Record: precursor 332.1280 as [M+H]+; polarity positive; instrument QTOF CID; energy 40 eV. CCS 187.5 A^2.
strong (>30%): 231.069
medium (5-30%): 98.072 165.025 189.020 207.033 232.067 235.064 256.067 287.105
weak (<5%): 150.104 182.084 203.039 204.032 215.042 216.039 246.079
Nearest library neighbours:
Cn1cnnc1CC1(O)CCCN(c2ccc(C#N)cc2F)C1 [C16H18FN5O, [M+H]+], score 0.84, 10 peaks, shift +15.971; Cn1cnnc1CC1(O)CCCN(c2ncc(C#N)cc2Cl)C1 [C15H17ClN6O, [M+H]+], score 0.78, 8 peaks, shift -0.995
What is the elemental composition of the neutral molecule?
C16H18ClN5O
Any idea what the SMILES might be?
Cn1cnnc1CC1(O)CCCN(c2ccc(C#N)c(Cl)c2)C1
